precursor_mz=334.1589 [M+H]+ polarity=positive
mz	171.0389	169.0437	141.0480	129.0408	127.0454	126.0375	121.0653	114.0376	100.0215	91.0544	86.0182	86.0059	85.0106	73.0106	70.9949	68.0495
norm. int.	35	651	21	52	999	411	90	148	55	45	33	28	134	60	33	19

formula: C17H23N3O2S
smiles: COc1cccc(CC(C)NC(=O)NCc2sc(C)nc2C)c1
name: 3-[(2,4-dimethyl-1,3-thiazol-5-yl)methyl]-1-[1-(3-methoxyphenyl)propan-2-yl]urea
instrument: Bruker timsTOF Pro 2
collision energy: 60 eV
ccs: 171.8
